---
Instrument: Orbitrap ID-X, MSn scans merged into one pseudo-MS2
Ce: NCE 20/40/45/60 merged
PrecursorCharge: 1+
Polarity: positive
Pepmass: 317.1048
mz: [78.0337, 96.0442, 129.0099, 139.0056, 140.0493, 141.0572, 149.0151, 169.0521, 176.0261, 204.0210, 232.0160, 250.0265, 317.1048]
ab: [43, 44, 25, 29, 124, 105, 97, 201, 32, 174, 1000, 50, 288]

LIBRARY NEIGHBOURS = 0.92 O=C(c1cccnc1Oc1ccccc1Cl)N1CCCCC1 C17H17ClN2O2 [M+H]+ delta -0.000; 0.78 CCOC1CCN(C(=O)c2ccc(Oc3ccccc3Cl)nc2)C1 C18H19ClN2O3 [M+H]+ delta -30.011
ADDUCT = [M+H]+
NEUTRAL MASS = 316.0979
FORMULA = C17H17ClN2O2
RDBE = 10
SMILES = Cc1ccc(NCN2C(=O)C3C4C=CC(C4)C3C2=O)cc1Cl
